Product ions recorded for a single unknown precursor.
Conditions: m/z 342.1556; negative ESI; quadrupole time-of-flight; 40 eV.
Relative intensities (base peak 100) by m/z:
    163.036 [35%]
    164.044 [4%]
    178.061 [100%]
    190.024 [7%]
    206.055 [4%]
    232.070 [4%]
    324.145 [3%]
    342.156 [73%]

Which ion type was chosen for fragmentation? [M-H]-. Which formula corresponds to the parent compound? C15H20F3N5O. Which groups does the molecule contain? amide; pyrazole; trifluoromethyl. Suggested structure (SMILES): Cc1nn(C)c(C)c1C(C)C(=O)Nc1c(C)c(C(F)(F)F)nn1C.
